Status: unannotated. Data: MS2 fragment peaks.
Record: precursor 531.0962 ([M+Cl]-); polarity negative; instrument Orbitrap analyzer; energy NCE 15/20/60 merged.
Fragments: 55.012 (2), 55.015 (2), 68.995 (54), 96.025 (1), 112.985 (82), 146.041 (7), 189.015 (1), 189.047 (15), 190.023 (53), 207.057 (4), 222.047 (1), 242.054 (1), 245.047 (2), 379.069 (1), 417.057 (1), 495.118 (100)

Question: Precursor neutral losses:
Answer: ClH (hydrogen chloride) to 495.118
Question: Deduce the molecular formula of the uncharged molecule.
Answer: C24H16F4N6O2
Question: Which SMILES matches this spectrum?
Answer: Cc1c(NC(=O)c2cc(C(N)=O)nc3cc(F)ccc23)c(C(F)(F)F)nn1Cc1ccc(C#N)cc1
